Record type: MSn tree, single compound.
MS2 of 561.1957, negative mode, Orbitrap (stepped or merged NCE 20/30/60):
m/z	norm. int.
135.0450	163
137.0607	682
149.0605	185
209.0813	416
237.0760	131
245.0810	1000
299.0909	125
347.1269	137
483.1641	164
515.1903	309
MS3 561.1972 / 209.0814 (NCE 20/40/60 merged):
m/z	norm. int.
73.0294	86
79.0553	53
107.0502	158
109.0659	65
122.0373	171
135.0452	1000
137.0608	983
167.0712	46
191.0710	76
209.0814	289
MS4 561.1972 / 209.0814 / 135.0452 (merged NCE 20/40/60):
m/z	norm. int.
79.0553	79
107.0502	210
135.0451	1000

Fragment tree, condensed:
C28H33O12-, minus C17H20O8 gives C11H13O4-, minus C3H6O2 gives C8H7O2-
{"adduct": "[M+HCOO]-", "formula": "C27H32O10", "smiles": "COC(=O)C(O)C1C2(C)CC3(O)C(C(=O)C2O)C24OC25CC(=O)OC(c2ccoc2)C5(C)CCC4C13C", "reported_from": "Khaya senegalensis, Khaya ivorensis, Khaya grandifoliola"}
